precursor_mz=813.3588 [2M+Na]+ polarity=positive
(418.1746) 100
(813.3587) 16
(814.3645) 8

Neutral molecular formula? C22H25N3O4
Instrument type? Bruker timsTOF Pro 2
CE: 20 eV
Collision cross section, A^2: 289.2
